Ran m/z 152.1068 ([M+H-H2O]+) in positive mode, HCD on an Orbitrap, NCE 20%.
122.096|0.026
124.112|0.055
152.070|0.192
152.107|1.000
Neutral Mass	169.1103
Formula	C9H15NO2
Groups	carboxylic acid, tertiary amine, piperidine, pyrrolidine
Smiles	O=C(O)C1CC2CCCCN2C1
Name	octahydroindolizine-2-carboxylic acid
